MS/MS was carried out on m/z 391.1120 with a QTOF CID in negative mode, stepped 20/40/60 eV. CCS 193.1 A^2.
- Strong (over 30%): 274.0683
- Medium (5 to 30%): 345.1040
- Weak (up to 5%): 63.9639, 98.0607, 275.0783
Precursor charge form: [M+HCOO]-
Which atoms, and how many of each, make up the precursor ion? C14H23N4O5S2-
What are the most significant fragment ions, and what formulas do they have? 345.1040 C13H21N4O3S2-, 274.0683 C10H16N3O2S2-, 63.9639 O2S-
What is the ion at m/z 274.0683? C10H16N3O2S2-
Formula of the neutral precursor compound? C13H22N4O3S2
SMILES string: Cc1csc(N2CCN(CCS(=O)(=O)CCC(N)=O)CC2)n1
Identify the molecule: 3-{2-[4-(4-methyl-1,3-thiazol-2-yl)piperazin-1-yl]ethanesulfonyl}propanamide
